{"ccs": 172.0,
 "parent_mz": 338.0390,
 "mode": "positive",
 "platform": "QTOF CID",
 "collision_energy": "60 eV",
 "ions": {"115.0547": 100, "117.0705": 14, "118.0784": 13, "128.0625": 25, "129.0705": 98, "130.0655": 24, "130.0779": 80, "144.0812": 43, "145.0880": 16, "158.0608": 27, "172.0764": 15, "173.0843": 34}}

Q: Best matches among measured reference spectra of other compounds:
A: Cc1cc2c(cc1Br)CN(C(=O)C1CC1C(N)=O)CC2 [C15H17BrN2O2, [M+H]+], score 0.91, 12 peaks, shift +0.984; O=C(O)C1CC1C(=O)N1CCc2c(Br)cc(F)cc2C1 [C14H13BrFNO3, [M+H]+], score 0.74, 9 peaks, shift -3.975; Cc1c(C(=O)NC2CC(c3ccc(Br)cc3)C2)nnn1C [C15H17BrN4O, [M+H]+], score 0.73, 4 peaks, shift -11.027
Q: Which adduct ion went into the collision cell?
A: [M+H]+
Q: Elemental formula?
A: C15H16BrNO3
Q: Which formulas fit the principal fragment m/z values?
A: 173.0843 C11H11NO+, 172.0764 C11H10NO+, 144.0812 C10H10N+, 130.0779 C10H10+, 129.0705 C10H9+, 128.0625 C10H8+, 117.0705 C9H9+, 115.0547 C9H7+
Q: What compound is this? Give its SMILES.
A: Cc1cc(Br)c2c(c1)CN(C(=O)C1CC1C(=O)O)CC2
Q: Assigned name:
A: rac-(1R,2R)-2-(5-bromo-7-methyl-1,2,3,4-tetrahydroisoquinoline-2-carbonyl)cyclopropane-1-carboxylic acid
